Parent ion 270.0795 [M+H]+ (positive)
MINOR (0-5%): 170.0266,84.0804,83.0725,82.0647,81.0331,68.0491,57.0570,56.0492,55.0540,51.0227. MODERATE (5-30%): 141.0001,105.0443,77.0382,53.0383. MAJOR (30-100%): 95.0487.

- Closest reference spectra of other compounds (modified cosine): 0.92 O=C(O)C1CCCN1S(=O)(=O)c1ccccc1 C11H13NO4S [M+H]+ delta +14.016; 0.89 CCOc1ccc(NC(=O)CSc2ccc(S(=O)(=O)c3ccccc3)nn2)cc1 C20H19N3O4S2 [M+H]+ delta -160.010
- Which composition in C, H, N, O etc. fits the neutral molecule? C12H15NO4S
- Which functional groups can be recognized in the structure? carboxylic acid, sulfonamide, benzene ring, piperidine
- Structure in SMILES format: O=S(=O)(c1ccccc1)N1CCCC(C(=O)O)C1
- Instrument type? Orbitrap ID-X
- Collision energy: 60% (normalized)
